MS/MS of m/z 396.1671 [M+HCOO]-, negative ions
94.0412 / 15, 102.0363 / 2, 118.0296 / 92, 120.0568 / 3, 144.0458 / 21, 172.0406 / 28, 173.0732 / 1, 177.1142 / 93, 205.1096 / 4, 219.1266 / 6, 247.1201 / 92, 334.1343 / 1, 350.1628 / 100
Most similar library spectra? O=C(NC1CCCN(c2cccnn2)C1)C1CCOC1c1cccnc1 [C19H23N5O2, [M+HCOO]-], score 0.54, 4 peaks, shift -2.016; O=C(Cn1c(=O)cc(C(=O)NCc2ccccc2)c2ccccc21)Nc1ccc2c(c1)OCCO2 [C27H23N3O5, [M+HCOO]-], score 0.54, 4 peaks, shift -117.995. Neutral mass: 351.1695. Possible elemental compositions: C11H25N7O4S (+0.1 ppm), C19H21N5O2 (-1.8 ppm), C13H27Cl2N7 (-4.6 ppm); 39 CHNOPSFCl formulas within 10 ppm. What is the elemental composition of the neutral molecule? C19H21N5O2. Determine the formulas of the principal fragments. 350.1628 C19H20N5O2-, 247.1201 C12H15N4O2-, 177.1142 C9H13N4-, 172.0406 C10H6NO2-, 118.0296 C7H4NO-. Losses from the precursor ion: CH2O2 (formic acid from the adduct) to 350.1628. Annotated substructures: amide; nitrile; benzene ring; piperidine. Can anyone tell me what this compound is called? 2-[(1-oxo-1-{4-[(pyridazin-3-yl)amino]piperidin-1-yl}propan-2-yl)oxy]benzonitrile. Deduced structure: CC(Oc1ccccc1C#N)C(=O)N1CCC(Nc2cccnn2)CC1. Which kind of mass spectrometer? Bruker timsTOF Pro 2. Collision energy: 20/40/60 eV combined. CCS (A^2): 197.0.
